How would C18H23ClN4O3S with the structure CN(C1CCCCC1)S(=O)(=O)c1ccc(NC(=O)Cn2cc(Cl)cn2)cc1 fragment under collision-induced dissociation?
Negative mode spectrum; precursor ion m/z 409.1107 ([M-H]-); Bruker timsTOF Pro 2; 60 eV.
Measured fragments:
minor, ≤ 5 %: 91.0418 92.0496 [C6H6N-] 113.9983 170.0488 | intermediate, 5–30 %: 100.9905 [C3H2ClN2-] 107.0367 134.0245 140.9861 [C5H2ClN2O-] 142.0532 155.0048 | dominant, > 30 %: 118.0294 [C7H4NO-] 233.0361
